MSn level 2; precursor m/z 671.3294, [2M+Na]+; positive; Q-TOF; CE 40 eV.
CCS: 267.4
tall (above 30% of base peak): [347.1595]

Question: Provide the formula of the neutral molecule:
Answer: C17H20N6O
Question: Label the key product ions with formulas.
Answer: 347.1595 C17H20N6NaO+
